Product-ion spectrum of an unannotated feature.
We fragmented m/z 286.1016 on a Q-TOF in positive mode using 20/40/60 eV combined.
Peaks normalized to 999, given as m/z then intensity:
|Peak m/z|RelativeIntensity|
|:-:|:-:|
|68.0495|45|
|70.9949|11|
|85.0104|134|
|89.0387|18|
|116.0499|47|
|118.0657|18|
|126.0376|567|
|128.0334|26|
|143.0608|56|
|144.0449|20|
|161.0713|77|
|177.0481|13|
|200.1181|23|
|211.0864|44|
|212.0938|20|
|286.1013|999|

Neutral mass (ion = [M+H]+): 286.1016 - 1.0073 = 285.0943 Da.
Entry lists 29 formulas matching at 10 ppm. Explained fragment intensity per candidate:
C12H16FN3O2S -1.4 ppm, 98%
C15H15N3OS +2.6 ppm, 98%
C12H13F2N3O3 +6.4 ppm, 100%
C8H12FN9S +8.0 ppm, 98%
On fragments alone C15H15N3OS and C12H13F2N3O3 are a draw. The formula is C15H15N3OS (+2.6 ppm, RDBE 10).
Top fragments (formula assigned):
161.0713 C9H9N2O+, loss of C6H7NS
143.0608 C9H7N2+, loss of C6H9NOS
126.0376 C6H8NS+, loss of C9H8N2O
These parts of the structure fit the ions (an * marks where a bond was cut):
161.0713 *n1cnc2c(C)cccc2c1=O
126.0376 *Cc1sc(C)nc1C
Pretty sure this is Cc1nc(C)c(Cn2cnc3c(C)cccc3c2=O)s1 - formula checks out as C15H15N3OS.
